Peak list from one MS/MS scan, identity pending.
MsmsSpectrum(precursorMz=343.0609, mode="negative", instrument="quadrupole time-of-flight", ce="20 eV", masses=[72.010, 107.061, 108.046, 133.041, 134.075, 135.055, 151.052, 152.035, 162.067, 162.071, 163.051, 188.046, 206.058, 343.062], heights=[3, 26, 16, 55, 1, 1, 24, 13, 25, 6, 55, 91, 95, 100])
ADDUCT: [M-H]-
FORMULA: C16H13ClN4O3
SMILES: Cc1ccc(C(=O)NCc2nc(-c3ccc(Cl)cc3)no2)c(=O)[nH]1
